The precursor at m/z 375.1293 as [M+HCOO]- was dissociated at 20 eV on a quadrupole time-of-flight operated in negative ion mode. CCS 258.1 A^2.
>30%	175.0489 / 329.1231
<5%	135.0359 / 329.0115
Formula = C14H17F3N4O2
Precursor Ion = C15H18F3N4O4-
Fragments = 329.1231 C14H16F3N4O2-; 175.0489 C7H6F3N2-
Groups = amide, urea, pyridine, trifluoromethyl
Smiles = Cc1cc(NC(=O)NC2CC(CC(N)=O)C2)cnc1C(F)(F)F
